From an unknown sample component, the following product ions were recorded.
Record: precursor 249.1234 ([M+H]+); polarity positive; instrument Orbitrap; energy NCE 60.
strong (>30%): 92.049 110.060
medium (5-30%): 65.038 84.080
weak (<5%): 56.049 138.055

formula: C13H16N2O3
smiles: Cc1cccc(C(=O)N2CCCCC2C(=O)O)n1
